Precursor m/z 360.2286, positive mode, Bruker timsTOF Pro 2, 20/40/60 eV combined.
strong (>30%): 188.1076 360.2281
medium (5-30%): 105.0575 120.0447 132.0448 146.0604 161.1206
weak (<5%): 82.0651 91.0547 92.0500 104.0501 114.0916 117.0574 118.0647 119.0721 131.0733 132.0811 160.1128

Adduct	[M+H]+
Neutral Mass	359.2209
Precursor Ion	C20H30N3O3+
Fragments	188.1076 C12H14NO+, 161.1206 C11H15N+, 132.0448 C8H6NO+, 120.0447 C7H6NO+, 105.0575 C7H7N+
Formula	C20H29N3O3
Rdbe	8
Groups	amide; methoxy; aniline nitrogen; benzene ring; piperidine; pyrrolidine
Name	2-(methoxymethyl)-N-methyl-1-[4-(piperidin-1-yl)benzoyl]pyrrolidine-2-carboxamide
Smiles	CNC(=O)C1(COC)CCCN1C(=O)c1ccc(N2CCCCC2)cc1
